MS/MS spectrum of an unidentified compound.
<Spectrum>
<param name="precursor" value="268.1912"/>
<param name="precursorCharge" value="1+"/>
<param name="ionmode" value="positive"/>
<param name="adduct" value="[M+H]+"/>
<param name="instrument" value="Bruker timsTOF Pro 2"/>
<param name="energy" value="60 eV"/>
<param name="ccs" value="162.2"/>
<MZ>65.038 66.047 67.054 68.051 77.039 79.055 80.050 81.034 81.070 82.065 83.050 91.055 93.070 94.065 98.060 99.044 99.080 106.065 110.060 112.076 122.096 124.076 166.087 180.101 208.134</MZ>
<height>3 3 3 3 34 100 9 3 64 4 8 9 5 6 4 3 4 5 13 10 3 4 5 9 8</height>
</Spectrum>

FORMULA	C15H25NO3
SMILES	COCCC1(C(=O)N2CCC(O)(C3CC3)C2)CCC1
